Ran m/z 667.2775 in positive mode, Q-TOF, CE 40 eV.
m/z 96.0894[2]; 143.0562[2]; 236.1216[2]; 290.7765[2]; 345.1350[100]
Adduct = [2M+Na]+
Formula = C17H23ClN2O2
Groups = amide; aniline nitrogen; benzene ring; aryl chloride
Smiles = O=C(Nc1cc(Cl)ccc1N1CCCCCC1)C1CCCO1
